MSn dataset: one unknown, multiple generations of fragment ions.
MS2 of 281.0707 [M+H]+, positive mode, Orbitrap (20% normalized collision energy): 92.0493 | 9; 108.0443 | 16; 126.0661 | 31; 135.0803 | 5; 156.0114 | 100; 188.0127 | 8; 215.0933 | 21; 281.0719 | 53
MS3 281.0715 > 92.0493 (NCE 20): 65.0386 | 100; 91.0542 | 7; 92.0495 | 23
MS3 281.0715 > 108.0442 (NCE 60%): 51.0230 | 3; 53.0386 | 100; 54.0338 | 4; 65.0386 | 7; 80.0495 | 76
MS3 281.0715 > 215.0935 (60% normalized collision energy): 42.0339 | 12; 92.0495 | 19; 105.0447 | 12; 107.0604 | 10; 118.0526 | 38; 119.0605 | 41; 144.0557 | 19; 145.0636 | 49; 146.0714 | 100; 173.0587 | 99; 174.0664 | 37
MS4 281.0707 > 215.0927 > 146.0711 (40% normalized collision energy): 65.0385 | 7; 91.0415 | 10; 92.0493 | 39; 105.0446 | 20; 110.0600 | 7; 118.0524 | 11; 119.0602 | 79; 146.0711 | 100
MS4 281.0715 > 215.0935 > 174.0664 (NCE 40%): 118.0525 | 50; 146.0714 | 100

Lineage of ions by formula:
C11H13N4O3S+ -(C5H7N3O3S)-> C6H6N+
Formula: C11H12N4O3S
Name: sulfamonomethoxine
Smiles: COc1cc(NS(=O)(=O)c2ccc(N)cc2)ncn1
